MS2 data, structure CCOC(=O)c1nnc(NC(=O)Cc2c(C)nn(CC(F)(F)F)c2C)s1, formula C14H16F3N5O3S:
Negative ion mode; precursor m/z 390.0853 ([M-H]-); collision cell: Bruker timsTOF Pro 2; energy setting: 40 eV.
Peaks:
172.0189 3 C5H6N3O2S-
217.0603 4 C9H8F3N2O-
239.0757 13
259.0817 100
390.0862 2 C14H15F3N5O3S-
